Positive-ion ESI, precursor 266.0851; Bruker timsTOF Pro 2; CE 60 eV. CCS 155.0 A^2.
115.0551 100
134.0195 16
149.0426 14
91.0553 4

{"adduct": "[M+H]+", "formula": "C13H15NO3S", "precursor_ion": "C13H16NO3S+", "fragments": "149.0426 C9H9S+; 134.0195 C8H6S+; 115.0551 C9H7+; 91.0553 C7H7+", "smiles": "CC(NC(=O)C1SCCc2ccccc21)C(=O)O"}
